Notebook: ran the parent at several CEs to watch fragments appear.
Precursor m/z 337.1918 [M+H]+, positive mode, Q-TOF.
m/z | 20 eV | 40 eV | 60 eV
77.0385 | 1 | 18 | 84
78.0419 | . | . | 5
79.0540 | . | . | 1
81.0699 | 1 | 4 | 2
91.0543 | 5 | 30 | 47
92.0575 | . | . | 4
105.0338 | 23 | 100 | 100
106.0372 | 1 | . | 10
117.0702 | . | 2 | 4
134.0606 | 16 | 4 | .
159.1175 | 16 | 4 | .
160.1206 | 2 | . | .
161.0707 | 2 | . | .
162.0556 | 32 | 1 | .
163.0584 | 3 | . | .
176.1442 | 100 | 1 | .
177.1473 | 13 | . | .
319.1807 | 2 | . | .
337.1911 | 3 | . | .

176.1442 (C12H18N+) dominates at low energy and 105.0338 (C7H5O+) at high energy.
Fragments: 176.1442 C12H18N+, 162.0556 C9H8NO2+, 159.1175 C12H15+, 134.0606 C8H8NO+, 105.0338 C7H5O+, 91.0543 C7H7+, 77.0385 C6H5+
Formula: C21H24N2O2
Smiles: O=C(CNC(=O)c1ccccc1)NC1CCC(c2ccccc2)CC1
